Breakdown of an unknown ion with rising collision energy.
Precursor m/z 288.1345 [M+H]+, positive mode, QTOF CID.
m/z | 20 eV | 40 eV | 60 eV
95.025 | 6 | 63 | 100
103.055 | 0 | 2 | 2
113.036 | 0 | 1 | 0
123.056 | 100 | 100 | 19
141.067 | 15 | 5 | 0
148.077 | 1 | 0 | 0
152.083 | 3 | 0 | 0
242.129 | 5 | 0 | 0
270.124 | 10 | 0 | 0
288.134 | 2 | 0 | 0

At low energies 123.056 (C6H7N2O+) dominates the spectrum; 95.025 (C4H3N2O+) does so at high energies.
Top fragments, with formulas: 123.056 C6H7N2O+, 95.025 C4H3N2O+
Which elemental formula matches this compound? C15H17N3O3
Translate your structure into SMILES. CCn1cc(C(=O)NCC(C(=O)O)c2ccccc2)cn1
